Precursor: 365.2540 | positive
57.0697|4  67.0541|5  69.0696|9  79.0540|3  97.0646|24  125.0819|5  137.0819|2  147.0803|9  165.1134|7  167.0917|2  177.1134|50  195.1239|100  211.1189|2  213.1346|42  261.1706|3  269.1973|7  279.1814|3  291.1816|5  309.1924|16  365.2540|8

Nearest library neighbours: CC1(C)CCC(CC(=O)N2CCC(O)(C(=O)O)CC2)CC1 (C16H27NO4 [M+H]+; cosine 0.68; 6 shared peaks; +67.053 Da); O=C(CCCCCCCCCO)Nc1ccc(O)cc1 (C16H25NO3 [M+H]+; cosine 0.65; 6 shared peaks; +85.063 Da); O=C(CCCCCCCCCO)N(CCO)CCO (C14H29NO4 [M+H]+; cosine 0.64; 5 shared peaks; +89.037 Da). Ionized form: [M+H]+. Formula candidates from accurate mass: C14H33ClN8O (+0.4 ppm), C17H34F2N4S (-1.4 ppm), C19H32N4O3 (-2.0 ppm), C19H35ClF2N2 (+2.9 ppm); 10 CHNOPSFCl formulas within 5 ppm. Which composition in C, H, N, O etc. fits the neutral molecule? C19H32N4O3. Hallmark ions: 57.0697 = butyl cation. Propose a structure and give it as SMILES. CC(C)Cn1c(C2CCCO2)nnc1N1CC(C)OC2(CCOCC2)C1. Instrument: Orbitrap ID-X. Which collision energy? NCE 45.
